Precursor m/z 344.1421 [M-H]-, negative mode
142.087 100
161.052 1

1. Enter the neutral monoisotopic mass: 345.1489
2. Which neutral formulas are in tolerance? C12H26Cl2FN5O (-1.4 ppm), C18H20FN3O3 (+1.5 ppm), C15H25Cl2N5 (+2.0 ppm), C18H23ClF3N (+6.6 ppm), C12H25ClFN3O5 (+7.8 ppm); 59 CHNOPSFCl formulas within 10 ppm
3. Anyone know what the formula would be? C18H20FN3O3
4. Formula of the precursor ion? C18H19FN3O3-
5. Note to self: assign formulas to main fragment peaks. 142.087 C7H12NO2-
6. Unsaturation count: 10
7. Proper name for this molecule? 1-{2-[1-(4-fluorophenyl)-1H-pyrazol-3-yl]acetamido}cyclohexane-1-carboxylic acid
8. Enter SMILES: O=C(Cc1ccn(-c2ccc(F)cc2)n1)NC1(C(=O)O)CCCCC1
9. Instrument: Bruker timsTOF Pro 2
10. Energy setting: 60 eV
11. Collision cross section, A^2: 186.6
